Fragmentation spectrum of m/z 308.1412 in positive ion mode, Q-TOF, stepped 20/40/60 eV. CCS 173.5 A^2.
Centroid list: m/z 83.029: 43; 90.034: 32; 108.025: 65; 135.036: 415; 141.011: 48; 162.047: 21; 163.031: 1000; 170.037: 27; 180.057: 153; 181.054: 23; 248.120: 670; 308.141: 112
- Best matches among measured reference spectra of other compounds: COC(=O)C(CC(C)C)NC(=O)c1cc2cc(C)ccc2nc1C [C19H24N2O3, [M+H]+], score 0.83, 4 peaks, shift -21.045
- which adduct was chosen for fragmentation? [M+H]+
- neutral_monoisotopic_mass: 307.1332
- Formulas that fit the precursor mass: C15H18FN3O3 (+2.3 ppm), C12H22ClF4NO (+4.3 ppm), C9H19FN7O2P (+5.7 ppm); 31 CHNOPSFCl formulas within 10 ppm
- Provide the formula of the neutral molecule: C15H18FN3O3
- Which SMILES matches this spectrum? COC(=O)C(NC(=O)c1nc2ccccn2c1F)C(C)(C)C
- Compound: methyl (2S)-2-({3-fluoroimidazo[1,2-a]pyridin-2-yl}formamido)-3,3-dimethylbutanoate
